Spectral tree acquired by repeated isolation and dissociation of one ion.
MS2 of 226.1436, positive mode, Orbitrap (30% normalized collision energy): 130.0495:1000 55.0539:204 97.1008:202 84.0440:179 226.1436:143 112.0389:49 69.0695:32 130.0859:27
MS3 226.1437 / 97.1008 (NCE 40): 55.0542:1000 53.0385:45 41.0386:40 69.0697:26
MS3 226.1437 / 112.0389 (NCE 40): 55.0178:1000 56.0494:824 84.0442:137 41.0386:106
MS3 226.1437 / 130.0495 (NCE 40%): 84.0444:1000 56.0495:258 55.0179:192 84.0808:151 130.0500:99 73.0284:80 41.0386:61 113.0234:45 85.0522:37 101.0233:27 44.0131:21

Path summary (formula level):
C12H20NO3+, minus C5H7NO3 gives C7H13+
C12H20NO3+, minus C7H14O gives C5H6NO2+
C12H20NO3+, minus C7H12 gives C5H8NO3+
Adduct: [M+H]+
Formula: C12H19NO3
Smiles: C1(N2CC(C(=O)O)CC2=O)CCC(C)CC1
